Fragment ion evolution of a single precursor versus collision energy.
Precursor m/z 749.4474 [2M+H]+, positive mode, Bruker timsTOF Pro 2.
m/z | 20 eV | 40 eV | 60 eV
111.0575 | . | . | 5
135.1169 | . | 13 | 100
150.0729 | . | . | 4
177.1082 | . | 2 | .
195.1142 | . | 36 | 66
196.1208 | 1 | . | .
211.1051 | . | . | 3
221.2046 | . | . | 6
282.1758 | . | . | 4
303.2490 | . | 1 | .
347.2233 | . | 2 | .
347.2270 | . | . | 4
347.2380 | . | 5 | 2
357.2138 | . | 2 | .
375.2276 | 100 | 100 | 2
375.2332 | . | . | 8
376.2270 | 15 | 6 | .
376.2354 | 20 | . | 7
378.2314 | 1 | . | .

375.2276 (C21H31N2O4+) is most intense at low collision energy but is overtaken by 135.1169 (C10H15+) at high collision energy.
Question: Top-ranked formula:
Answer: C21H30N2O4
Question: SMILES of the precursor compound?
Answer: O=C(N1CCN(C(=O)C2(C(=O)O)CCC2)CC1)C12CC3CC(CC(C3)C1)C2
Question: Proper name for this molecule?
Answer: 1-[4-(adamantane-1-carbonyl)piperazine-1-carbonyl]cyclobutane-1-carboxylic acid
